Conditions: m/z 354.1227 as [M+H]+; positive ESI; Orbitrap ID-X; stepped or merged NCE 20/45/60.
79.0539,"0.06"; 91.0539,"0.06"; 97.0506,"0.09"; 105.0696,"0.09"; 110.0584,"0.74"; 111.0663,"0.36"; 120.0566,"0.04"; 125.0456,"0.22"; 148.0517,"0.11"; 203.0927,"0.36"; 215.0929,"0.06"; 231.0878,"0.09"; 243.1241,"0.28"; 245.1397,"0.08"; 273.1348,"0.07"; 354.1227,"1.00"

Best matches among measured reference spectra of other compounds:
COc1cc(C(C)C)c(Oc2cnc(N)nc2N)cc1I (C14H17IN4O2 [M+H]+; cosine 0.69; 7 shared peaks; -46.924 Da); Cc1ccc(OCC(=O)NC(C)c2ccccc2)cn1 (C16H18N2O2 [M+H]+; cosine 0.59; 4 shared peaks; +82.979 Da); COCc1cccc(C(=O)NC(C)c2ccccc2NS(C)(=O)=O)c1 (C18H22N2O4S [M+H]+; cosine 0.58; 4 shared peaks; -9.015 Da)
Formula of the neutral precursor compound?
C14H19N5O4S
Structural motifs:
methoxy; sulfonamide; benzene ring; pyrimidine
Name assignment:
Gefapixant
Propose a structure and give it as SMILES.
COc1cc(C(C)C)c(Oc2cnc(N)nc2N)cc1S(N)(=O)=O
